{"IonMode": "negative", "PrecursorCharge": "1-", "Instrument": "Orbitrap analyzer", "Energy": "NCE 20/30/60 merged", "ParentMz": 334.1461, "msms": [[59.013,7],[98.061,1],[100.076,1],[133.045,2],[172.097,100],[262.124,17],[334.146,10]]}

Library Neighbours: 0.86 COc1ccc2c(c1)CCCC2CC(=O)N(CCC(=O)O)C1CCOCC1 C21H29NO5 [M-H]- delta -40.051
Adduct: [M-H]-
Formula: C18H22FNO4
Smiles: C1COC(CN(CCC(=O)O)C(=O)C2CCc3cc(F)ccc32)C1
